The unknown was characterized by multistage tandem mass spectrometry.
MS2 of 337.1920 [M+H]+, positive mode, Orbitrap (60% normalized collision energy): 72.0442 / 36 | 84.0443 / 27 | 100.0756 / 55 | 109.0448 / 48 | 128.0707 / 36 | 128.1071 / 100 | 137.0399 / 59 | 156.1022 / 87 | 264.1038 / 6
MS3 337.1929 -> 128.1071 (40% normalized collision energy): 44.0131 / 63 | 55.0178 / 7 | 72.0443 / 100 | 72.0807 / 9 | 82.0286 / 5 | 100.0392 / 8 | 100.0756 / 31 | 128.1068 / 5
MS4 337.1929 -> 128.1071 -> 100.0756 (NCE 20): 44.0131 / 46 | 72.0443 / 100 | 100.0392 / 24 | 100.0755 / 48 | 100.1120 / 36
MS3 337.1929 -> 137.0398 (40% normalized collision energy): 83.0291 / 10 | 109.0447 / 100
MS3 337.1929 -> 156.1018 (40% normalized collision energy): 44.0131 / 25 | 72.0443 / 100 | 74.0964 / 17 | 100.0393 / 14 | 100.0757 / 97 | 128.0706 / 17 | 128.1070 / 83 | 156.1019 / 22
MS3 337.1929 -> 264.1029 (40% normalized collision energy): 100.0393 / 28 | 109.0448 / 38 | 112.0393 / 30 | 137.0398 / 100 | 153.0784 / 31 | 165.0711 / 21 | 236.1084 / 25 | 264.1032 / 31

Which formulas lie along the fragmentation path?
C18H26FN2O3+ -(C11H12FNO2)-> C7H14NO+ -(C2H4)-> C5H10NO+
C18H26FN2O3+ -(C10H20N2O2)-> C8H6FO+
C18H26FN2O3+ -(C10H12FNO)-> C8H14NO2+
C18H26FN2O3+ -(C4H11N)-> C14H15FNO3+
- Elemental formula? C18H25FN2O3
- Compound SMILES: CCN(CC)C(=O)CCC(=O)N1CCC(Oc2cccc(F)c2)C1
